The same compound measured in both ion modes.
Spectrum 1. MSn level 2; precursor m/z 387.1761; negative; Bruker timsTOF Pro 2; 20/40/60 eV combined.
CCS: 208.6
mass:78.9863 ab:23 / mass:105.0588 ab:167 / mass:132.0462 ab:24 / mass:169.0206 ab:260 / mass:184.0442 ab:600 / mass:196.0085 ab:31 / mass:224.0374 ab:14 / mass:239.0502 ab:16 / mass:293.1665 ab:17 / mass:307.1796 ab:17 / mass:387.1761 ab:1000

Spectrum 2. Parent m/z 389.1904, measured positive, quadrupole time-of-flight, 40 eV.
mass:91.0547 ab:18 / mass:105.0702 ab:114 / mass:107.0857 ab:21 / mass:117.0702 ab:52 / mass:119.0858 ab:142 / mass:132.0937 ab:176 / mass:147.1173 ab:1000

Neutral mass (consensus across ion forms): 388.1834 from 387.1761 as [M-H]-; 388.1831 from 389.1904 as [M+H]+
FORMULA	C21H28N2O3S
FRAGMENTS	from the [M-H]- precursor, 196.0085 C8H6NO3S-; 184.0442 C8H10NO2S-; 169.0206 C7H7NO2S-; 105.0588 C7H7N-
SMILES	Cc1ccc(S(C)(=O)=O)cc1NC(=O)CNCc1ccc(C(C)(C)C)cc1
